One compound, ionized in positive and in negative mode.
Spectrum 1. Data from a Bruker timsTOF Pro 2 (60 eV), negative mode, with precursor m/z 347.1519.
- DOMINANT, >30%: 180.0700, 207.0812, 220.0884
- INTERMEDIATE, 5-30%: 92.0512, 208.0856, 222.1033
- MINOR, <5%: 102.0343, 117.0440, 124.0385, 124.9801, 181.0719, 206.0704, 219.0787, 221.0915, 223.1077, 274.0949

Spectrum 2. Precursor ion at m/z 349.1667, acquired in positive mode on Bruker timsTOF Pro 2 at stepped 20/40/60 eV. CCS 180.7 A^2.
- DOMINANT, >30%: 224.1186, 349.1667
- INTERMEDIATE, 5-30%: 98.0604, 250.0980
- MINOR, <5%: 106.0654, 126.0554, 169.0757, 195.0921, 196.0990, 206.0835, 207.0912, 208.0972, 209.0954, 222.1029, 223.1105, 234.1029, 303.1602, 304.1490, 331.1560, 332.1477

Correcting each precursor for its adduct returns 348.1592 from 347.1519 as [M-H]-, 348.1594 from 349.1667 as [M+H]+.
Composition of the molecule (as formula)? C20H20N4O2. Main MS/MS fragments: from the [M-H]- precursor, 222.1033 C14H12N3-, 220.0884 C14H10N3-, 206.0704 C13H8N3-, 92.0512 C6H6N-. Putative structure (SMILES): c1(-c2nc3ccccc3n2C)cccc(NC(=O)C2CCNC(=O)C2)c1.
